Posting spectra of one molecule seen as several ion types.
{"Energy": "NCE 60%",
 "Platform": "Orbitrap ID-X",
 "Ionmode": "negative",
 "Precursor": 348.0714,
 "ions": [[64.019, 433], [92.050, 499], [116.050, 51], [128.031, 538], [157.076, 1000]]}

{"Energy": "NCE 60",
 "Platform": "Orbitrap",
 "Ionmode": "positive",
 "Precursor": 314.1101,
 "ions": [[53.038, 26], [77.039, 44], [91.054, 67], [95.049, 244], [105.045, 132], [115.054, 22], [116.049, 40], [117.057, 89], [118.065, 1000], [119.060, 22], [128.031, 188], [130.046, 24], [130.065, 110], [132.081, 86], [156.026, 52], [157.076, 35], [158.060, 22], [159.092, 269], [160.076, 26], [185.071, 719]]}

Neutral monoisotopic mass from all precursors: 313.1020 from 348.0714 as [M+Cl]-, 313.1028 from 314.1101 as [M+H]+.
What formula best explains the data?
C17H13F2N3O
Which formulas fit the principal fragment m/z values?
from the [M+H]+ precursor, 185.071 C11H9N2O+, 159.092 C10H11N2+, 156.026 C7H4F2NO+, 128.031 C6H4F2N+, 77.039 C6H5+
Elucidated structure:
Cc1c(C(=O)Nc2cc(F)cc(F)c2)cnn1-c1ccccc1
